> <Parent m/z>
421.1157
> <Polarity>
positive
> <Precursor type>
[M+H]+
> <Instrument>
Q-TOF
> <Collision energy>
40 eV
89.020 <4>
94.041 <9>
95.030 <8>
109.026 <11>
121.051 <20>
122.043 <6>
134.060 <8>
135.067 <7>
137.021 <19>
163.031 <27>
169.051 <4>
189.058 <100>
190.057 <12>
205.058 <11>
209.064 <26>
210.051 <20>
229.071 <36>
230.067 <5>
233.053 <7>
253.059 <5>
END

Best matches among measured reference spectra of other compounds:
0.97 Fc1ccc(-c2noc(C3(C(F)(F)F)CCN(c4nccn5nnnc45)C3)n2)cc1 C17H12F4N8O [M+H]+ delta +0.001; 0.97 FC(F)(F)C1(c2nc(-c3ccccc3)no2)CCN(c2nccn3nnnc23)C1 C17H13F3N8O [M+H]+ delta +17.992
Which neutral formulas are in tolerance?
C26H19ClF2O (-2.0 ppm), C20H25N2O2PS2 (-2.6 ppm), C17H12F4N8O (+3.3 ppm), C15H17N8O5P (+5.9 ppm), C12H26Cl2N6O4S (-6.9 ppm); 240 CHNOPSFCl formulas within 10 ppm
So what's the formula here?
C17H12F4N8O
Product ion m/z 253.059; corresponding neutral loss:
C5H5FN6
Which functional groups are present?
benzene ring; pyrrolidine; trifluoromethyl; aryl fluoride
Top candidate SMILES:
Fc1cccc(-c2noc(C3(C(F)(F)F)CCN(c4nccn5nnnc45)C3)n2)c1
